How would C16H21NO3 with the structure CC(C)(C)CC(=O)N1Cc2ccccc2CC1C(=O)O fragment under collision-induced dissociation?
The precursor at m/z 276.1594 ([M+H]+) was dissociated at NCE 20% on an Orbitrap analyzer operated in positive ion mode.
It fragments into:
57.070=5, 71.085=4, 99.080=9, 132.081=13, 178.086=100
